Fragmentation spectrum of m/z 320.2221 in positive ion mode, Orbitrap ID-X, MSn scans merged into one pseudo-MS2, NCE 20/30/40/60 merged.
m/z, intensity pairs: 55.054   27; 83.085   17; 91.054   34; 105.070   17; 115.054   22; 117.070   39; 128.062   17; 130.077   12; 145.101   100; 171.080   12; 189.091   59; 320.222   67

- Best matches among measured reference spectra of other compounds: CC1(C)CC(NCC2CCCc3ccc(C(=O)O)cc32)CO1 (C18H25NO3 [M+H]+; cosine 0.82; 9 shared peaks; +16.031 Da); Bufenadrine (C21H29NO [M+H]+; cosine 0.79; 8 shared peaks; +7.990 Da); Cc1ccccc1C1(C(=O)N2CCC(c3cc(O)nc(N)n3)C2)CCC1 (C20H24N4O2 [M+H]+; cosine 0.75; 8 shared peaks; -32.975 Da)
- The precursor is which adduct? [M+H]+
- Candidate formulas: C19H29NO3 (+0.2 ppm), C12H29N7OS (-1.9 ppm), C16H30FNO4 (-3.3 ppm); 6 CHNOPSFCl formulas within 5 ppm
- Identify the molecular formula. C19H29NO3
- Give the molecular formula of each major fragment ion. 189.091 C12H13O2+, 145.101 C11H13+, 117.070 C9H9+
- Diagnostic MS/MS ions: 91.054 = benzyl/tropylium
- Propose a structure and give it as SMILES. C(=O)(O)c1ccc2c(c1)C(CNC(COC)CC(C)C)CCC2
